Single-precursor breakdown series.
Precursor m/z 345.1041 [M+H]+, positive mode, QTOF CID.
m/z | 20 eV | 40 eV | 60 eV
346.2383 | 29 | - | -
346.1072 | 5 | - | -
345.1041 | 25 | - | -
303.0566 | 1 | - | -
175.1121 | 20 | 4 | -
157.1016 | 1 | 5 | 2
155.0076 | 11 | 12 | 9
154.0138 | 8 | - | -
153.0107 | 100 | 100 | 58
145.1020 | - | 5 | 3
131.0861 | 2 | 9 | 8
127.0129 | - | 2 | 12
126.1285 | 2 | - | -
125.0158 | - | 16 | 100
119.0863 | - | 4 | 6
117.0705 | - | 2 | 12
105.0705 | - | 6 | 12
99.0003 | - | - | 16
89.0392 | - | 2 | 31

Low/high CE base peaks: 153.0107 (C8H6ClO+) / 125.0158 (C7H6Cl+).
{"fragments": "153.0107 C8H6ClO+; 125.0158 C7H6Cl+; 89.0392 C7H5+", "formula": "C15H21ClN2O3S", "smiles": "Cc1ccc(C(=O)N2CCC(S(=O)(=O)NC(C)C)C2)c(Cl)c1"}
